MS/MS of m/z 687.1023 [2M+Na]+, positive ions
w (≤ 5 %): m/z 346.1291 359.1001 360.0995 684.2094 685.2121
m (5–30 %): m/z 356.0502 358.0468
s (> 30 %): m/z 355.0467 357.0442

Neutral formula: C16H13ClN2O4
Instrument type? Bruker timsTOF Pro 2
Collision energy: 20 eV
Collision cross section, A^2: 245.9
